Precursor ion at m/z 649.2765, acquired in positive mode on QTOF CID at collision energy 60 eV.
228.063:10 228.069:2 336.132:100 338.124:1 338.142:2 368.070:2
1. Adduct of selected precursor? [2M+Na]+
2. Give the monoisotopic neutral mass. 313.1426
3. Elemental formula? C17H19N3O3
4. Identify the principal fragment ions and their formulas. 336.132 C17H19N3NaO3+; 228.063 C11H11NNaO3+
5. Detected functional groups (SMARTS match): amide, pyridine, piperidine, furan
6. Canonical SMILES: Cc1ccnc(NC(=O)C2CCCN(C(=O)c3ccco3)C2)c1
